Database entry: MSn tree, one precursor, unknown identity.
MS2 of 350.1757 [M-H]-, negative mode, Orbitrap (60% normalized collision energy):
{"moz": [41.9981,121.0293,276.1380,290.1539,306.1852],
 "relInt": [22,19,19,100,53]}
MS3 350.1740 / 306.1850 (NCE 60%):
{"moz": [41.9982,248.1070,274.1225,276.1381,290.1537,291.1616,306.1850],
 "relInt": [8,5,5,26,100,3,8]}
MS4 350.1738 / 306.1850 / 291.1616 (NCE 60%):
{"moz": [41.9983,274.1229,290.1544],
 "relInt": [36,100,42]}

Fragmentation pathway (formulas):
C22H24NO3-, minus CO2 gives C21H24NO-, minus CH3 gives C20H21NO-
{"formula": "C22H25NO3", "name": "Tamibarotene", "smiles": "CC1(C)CCC(C)(C)c2cc(NC(=O)c3ccc(C(=O)O)cc3)ccc21"}
